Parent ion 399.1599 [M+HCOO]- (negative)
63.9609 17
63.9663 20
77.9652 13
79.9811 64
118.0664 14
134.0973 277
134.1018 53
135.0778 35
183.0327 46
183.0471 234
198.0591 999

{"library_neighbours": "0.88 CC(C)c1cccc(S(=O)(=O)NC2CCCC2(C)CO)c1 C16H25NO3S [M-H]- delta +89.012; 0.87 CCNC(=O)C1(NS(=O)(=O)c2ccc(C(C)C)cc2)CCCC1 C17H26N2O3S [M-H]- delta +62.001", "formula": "C17H26N2O4S", "precursor_ion": "C18H27N2O6S-", "fragments": "198.0591 C9H12NO2S-; 183.0471 C9H11O2S-; 79.9811 H2NO2S-", "smiles": "c1cc(C(C)C)ccc1S(=O)(=O)N1CCC(C(=O)NCCO)CC1", "instrument": "Bruker timsTOF Pro 2", "collision_energy": "60 eV", "ccs": "193.5"}
